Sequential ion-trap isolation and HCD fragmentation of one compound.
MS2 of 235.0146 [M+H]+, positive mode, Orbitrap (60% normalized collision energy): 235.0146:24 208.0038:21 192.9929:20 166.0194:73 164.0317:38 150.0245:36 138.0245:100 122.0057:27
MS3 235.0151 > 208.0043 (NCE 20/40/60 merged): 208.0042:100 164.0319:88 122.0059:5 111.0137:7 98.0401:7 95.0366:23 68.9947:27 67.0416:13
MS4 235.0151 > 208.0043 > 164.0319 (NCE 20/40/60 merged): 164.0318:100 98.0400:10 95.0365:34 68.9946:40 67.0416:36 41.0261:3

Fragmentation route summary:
C8H6F3N2OS+ -(CHN)-> C7H5F3NOS+ -(CS)-> C6H5F3NO+
formula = C8H5F3N2OS
class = Benzothiazoles
name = riluzole
smiles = Nc1nc2ccc(OC(F)(F)F)cc2s1
